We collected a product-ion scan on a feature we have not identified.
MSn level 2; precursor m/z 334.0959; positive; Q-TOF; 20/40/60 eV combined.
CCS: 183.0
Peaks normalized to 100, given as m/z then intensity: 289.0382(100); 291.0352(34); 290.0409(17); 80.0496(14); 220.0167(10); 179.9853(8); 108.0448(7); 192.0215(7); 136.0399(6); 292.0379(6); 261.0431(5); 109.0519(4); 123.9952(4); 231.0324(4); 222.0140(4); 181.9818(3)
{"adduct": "[M+H]+", "formula": "C16H16ClN3O3", "smiles": "CCNC(=O)c1cc(Cl)ccc1NC(=O)c1ccn(C)c(=O)c1"}
